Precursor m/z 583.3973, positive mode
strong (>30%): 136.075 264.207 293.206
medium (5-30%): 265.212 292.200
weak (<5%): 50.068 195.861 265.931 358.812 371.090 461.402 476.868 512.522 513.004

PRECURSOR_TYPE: [2M+H]+
Formula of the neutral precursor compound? C16H25N3O2
Functional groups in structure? amide; lactam; piperazine
Please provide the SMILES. CC(C)CC1C(=O)NCCN1C(=O)c1cc[nH]c1C(C)C
Known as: 3-(2-methylpropyl)-4-[2-(propan-2-yl)-1H-pyrrole-3-carbonyl]piperazin-2-one
Instrument: Bruker timsTOF Pro 2
Energy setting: 40 eV
Collision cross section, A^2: 229.9
